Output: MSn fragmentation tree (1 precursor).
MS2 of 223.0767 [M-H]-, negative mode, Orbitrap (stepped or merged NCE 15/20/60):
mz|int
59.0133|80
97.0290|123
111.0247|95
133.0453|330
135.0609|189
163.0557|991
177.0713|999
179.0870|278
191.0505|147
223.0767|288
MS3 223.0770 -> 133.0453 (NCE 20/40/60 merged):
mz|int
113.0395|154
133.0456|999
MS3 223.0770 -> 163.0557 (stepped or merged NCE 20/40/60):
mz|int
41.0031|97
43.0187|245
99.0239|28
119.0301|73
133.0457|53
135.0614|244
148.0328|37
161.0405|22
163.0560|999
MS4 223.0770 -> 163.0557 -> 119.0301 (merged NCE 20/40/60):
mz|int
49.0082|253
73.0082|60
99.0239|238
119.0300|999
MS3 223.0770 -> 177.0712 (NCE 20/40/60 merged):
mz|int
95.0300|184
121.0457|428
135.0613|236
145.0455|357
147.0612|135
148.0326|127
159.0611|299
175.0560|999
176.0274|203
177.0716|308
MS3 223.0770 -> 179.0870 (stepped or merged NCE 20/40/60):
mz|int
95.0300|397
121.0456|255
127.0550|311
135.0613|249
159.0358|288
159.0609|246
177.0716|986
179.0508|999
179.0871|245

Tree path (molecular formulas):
C12H12FO3- -(C3H6O3)-> C9H6F-
C12H12FO3- -(C2H4O2)-> C10H8FO- -(C2H4O)-> C8H4F-
C12H12FO3- -(CH2O2)-> C11H10FO-
C12H12FO3- -(CO2)-> C11H12FO-
Give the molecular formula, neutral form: C12H13FO3
Please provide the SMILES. O=C(O)C1(c2ccc(F)cc2)CCOCC1
